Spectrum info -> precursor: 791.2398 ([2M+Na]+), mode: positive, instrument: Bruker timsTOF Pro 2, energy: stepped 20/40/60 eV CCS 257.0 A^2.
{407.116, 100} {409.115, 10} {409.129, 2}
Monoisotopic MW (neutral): 384.1256. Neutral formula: C19H20N4O3S. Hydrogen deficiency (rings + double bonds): 12.
